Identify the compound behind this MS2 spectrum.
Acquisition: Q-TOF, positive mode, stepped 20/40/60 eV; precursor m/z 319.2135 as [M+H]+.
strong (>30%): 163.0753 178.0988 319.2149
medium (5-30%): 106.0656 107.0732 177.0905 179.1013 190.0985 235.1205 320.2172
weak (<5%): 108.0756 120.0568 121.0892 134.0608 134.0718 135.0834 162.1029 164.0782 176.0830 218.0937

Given [M+H]+, one obtains M = 319.2135 - 1.0073 = 318.2062 Da.
10 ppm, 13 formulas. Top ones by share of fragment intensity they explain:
C10H26N10S -0.1 ppm, 59%
C17H26N4O2 +2.0 ppm, 86%
C15H31N2O3P -3.2 ppm, 60%
C12H27ClN8 +4.7 ppm, 81%
Chosen: C17H26N4O2. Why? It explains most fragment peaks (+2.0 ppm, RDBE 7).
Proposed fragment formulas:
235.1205 C11H15N4O2+, loss of C6H12
218.0937 C11H12N3O2+, loss of C6H15N
190.0985 C10H12N3O+, loss of C7H15NO
178.0988 C9H12N3O+, loss of C8H15NO
107.0732 C7H9N+, loss of C10H18N3O2
106.0656 C7H8N+, loss of C10H19N3O2
Fragments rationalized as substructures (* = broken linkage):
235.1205 *NC(=O)COc1nn(C)c2nc(C)cc(C)c12
218.0937 *C(=O)COc1nn(C)c2nc(C)cc(C)c12
190.0985 *COc1nn(C)c2nc(C)cc(C)c12
178.0988 *Oc1nn(C)c2nc(C)cc(C)c12
Hence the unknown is CCC(C)(CC)NC(=O)COc1nn(C)c2nc(C)cc(C)c12, corresponding to C17H26N4O2.
